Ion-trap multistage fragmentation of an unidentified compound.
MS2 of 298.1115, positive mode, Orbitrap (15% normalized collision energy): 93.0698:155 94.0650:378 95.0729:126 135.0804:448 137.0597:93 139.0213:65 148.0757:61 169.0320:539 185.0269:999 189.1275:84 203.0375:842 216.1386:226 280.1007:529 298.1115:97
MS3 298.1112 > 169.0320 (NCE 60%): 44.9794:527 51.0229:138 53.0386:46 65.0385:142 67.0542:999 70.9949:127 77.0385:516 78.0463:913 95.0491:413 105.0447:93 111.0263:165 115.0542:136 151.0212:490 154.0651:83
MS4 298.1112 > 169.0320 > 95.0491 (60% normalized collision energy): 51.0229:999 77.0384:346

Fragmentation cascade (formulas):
C14H20NO4S+ -(C6H11NO2)-> C8H9O2S+ -(C2H2OS)-> C6H7O+
Q: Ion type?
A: [M+H]+
Q: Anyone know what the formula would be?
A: C14H19NO4S
Q: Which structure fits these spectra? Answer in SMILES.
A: COc1ccc(C)cc1S(=O)(=O)N1CC(O)(C2CC2)C1
